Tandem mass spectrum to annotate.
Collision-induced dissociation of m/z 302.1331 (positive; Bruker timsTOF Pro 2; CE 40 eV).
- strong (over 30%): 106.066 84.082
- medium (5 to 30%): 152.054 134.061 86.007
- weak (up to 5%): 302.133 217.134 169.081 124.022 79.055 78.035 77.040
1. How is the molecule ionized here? [M+H]+
2. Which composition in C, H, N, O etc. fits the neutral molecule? C16H19N3OS
3. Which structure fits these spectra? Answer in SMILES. c1cc(CCC(=O)N2CCCCC2c2nccs2)ccn1
4. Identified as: 3-(pyridin-4-yl)-1-[2-(1,3-thiazol-2-yl)piperidin-1-yl]propan-1-one
